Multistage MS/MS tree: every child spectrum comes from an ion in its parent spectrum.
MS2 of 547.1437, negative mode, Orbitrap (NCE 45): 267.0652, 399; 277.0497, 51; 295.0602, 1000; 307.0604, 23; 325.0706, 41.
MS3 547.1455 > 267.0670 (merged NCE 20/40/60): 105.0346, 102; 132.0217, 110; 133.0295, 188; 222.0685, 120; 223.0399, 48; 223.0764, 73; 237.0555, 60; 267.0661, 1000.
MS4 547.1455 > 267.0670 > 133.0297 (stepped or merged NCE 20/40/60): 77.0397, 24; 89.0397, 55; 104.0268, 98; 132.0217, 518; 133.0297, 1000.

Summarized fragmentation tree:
C26H27O13- -(C10H16O9)-> C16H11O4- -(C8H6O2)-> C8H5O2-
{"adduct": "[M-H]-", "formula": "C26H28O13", "class": "Isoflavonoids", "np_class": "Shikimates and Phenylpropanoids / Isoflavonoids / Isoflavones", "name": "Puerarin 6''-O-xyloside", "smiles": "O=c1c(-c2ccc(O)cc2)coc2c(C3OC(COC4OCC(O)C(O)C4O)C(O)C(O)C3O)c(O)ccc12", "main_genus": "Pueraria"}
